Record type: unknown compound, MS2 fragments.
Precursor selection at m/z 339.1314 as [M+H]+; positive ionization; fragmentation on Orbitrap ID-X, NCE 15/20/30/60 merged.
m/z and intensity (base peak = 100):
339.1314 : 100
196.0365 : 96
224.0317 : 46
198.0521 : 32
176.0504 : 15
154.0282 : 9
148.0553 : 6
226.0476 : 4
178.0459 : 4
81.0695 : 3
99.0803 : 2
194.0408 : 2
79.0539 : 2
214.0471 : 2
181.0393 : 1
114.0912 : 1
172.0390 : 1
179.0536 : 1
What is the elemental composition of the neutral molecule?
C17H17F3N2O2
Present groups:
amide; benzene ring; pyridine; trifluoromethyl
Candidate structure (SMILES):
O=C(NCC1CCCOC1)c1cnc2ccccc2c1C(F)(F)F
